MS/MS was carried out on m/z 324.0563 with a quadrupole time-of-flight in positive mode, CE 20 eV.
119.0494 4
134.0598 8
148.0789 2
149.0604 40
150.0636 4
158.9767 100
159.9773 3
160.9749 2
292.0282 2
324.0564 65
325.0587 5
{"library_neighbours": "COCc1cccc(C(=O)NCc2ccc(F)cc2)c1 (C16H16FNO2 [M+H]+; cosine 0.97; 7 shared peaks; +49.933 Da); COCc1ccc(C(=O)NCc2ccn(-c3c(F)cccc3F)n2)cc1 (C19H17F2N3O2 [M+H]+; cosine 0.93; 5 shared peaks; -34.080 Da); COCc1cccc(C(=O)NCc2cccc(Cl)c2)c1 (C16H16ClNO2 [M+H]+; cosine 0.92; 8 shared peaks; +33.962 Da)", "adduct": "[M+H]+", "formula": "C16H15Cl2NO2", "smiles": "COCc1cccc(C(=O)NCc2ccc(Cl)cc2Cl)c1"}
